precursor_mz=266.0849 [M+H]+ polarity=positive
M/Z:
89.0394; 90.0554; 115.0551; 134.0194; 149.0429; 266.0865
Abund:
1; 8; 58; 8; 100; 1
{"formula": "C13H15NO3S", "groups": "carboxylic acid, amide, thioether, benzene ring", "smiles": "CN(CC(=O)O)C(=O)C1SCCc2ccccc21", "instrument": "Bruker timsTOF Pro 2", "collision_energy": "stepped 20/40/60 eV", "ccs": "154.2"}
